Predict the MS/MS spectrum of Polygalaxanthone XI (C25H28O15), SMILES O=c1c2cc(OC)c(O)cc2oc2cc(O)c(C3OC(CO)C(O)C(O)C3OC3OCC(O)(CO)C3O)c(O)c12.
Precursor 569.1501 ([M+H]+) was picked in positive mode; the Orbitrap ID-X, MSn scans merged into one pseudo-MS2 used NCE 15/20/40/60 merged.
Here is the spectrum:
LARGE [>30%] | 287.055 [C15H11O6+] / 313.071 [C17H13O6+] / 317.065 [C16H13O7+] / 341.065 [C18H13O7+] / 371.076 [C19H15O8+] / 419.097 [C20H19O10+] / 437.108 [C20H21O11+]
MEDIUM [5-30%] | 69.033 [C4H5O+] / 271.060 [C15H11O5+] / 299.055 [C16H11O6+] / 383.076 [C20H15O8+] / 401.086 [C20H17O9+]
